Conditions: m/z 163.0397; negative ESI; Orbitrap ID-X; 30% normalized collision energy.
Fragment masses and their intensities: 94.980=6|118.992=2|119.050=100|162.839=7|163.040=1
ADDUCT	[M-H]-
NEUTRAL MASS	164.0473
CANDIDATE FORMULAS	C7H10F2S (-0.9 ppm), C9H8O3 (-2.2 ppm), C4H9ClN4O (+3.0 ppm)
FORMULA	C9H8O3
FRAGMENTS	119.050 C8H7O-
